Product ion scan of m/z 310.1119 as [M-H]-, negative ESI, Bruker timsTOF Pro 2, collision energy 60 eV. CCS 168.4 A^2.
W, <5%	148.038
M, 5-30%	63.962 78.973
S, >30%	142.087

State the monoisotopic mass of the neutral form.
311.1191
What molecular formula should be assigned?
C15H21NO4S
Which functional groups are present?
carboxylic acid; sulfonamide; benzene ring
Title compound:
4-[(3-methylphenyl)methanesulfonamido]cyclohexane-1-carboxylic acid
Predicted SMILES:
Cc1cccc(CS(=O)(=O)NC2CCC(C(=O)O)CC2)c1
